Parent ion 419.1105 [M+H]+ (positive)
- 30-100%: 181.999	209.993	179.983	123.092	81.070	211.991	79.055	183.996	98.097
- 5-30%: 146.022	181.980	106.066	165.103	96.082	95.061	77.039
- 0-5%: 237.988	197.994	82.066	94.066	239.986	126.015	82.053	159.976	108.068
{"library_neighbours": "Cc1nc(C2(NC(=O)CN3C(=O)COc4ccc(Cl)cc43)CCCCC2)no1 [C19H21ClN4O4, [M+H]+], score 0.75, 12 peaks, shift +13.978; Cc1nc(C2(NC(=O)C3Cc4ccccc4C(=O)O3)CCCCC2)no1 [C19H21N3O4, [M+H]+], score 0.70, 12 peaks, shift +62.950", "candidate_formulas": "C17H20F6O3S (-1.2 ppm), C17H18ClF3N4O3 (+3.0 ppm), C14H15N10O4P (+4.0 ppm), C20H14F4N4O2 (-4.9 ppm); 254 CHNOPSFCl formulas within 10 ppm", "formula": "C17H18ClF3N4O3", "fragments": "209.993 C7H4ClF3NO+; 181.999 C6H4ClF3N+; 179.983 C6H2ClF3N+; 81.070 C6H9+; 79.055 C6H7+", "smiles": "Cc1nc(C2(NC(=O)Cn3cc(C(F)(F)F)cc(Cl)c3=O)CCCCC2)no1", "instrument": "Bruker timsTOF Pro 2", "collision_energy": "60 eV", "ccs": "188.8"}
